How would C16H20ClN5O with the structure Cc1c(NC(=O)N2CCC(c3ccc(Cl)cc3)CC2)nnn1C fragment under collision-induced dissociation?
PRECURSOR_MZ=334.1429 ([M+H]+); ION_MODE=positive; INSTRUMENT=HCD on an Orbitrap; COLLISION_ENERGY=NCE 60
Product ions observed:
56.0494 18 C3H6N+
70.0287 8 C3H4NO+
83.0603 15 C4H7N2+
84.0807 6 C5H10N+
111.0553 6 C5H7N2O+
125.0152 47 C7H6Cl+
129.0699 18 C10H9+
139.0615 100 C5H7N4O+
143.0856 8 C11H11+
144.0934 21 C11H12+
151.0310 12 C9H8Cl+
196.0889 8 C11H15ClN+
